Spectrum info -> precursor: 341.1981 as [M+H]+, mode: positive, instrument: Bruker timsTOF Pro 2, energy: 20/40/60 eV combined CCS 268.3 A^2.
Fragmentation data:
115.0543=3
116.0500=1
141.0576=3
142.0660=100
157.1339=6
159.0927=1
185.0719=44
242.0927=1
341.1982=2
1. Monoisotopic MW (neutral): 340.1899
2. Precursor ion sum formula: C19H25N4O2+
3. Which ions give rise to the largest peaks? 185.0719 C11H9N2O+, 157.1339 C8H17N2O+, 142.0660 C10H8N+
4. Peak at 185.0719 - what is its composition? C11H9N2O+
5. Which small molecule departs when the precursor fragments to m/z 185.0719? C8H16N2O
6. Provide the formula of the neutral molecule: C19H24N4O2
7. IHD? 10
8. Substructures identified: amide; urea; benzene ring; pyridine
9. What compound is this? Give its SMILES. O=C(CNC(=O)NCc1cccc2cccnc12)NC1CCCCC1
